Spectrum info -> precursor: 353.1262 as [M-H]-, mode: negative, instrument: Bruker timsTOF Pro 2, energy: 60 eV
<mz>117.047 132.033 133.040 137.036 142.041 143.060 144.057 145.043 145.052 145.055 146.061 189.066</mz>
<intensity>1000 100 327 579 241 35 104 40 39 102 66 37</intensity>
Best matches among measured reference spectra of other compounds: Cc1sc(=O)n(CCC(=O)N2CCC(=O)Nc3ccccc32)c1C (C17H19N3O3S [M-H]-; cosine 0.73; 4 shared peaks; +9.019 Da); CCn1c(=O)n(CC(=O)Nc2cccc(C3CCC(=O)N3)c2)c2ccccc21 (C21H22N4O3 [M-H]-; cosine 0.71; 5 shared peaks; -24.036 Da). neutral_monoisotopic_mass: 354.1328. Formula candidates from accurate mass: C12H24Cl2N6O2 (-0.9 ppm), C18H18N4O4 (+1.9 ppm), C18H19ClN6 (-7.0 ppm); 75 CHNOPSFCl formulas within 10 ppm. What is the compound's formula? C18H18N4O4. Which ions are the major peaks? 145.055 C9H7NO-, 144.057 C8H6N3-, 137.036 C6H5N2O2-, 132.033 C7H4N2O-, 117.047 C7H5N2-. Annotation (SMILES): O=C1CCc2cc(C(=O)NCCNc3ccccc3[N+](=O)[O-])ccc2N1.
